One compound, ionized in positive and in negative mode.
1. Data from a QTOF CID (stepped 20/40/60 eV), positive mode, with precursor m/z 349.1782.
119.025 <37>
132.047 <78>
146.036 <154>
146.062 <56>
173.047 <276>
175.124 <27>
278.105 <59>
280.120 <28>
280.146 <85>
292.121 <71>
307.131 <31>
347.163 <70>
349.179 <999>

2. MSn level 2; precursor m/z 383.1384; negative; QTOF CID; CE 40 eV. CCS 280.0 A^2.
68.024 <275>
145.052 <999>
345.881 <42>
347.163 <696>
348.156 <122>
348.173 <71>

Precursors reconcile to 348.1709 from 349.1782 as [M+H]+, 348.1690 from 383.1384 as [M+Cl]-.
FORMULA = C19H20N6O
FRAGMENTS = from the [M+Cl]- precursor, 348.173 C19H20N6O-; 347.163 C19H19N6O-; 145.052 C7H5N4-; 68.024 C2H2N3-
SMILES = c1(-n2cncn2)ccc(C(=O)Nc2cccc3c2CN(CCC)C3)cn1
